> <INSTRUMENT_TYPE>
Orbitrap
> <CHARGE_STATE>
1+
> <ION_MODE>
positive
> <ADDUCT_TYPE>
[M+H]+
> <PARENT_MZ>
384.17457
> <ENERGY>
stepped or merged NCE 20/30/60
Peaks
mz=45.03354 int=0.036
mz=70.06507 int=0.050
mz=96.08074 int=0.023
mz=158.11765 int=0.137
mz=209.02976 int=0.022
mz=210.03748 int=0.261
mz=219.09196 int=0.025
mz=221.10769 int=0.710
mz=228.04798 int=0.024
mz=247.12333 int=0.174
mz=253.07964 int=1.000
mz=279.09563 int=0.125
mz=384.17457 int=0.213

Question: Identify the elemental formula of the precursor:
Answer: C21H26N3O2S+
Question: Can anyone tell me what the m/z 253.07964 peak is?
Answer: C15H13N2S+
Question: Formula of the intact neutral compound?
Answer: C21H25N3O2S
Question: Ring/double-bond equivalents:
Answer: 11
Question: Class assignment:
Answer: Benzothiazepines / Dibenzothiazepines
Question: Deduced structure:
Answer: OCCOCCN1CCN(C2=Nc3ccccc3Sc3ccccc32)CC1
Question: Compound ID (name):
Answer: quetiapine
